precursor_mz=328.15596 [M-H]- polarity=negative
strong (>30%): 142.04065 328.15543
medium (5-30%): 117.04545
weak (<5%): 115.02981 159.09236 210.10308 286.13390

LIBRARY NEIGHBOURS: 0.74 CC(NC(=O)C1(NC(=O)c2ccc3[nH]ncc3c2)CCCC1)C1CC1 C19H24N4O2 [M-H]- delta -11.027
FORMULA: C20H19N5
SMILES: Cc1cc(C)c(Nc2ccnc(Nc3ccc(C#N)cc3)n2)c(C)c1
NAME: Dapivirine
INSTRUMENT: Orbitrap ID-X
COLLISION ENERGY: merged NCE 20/45/60
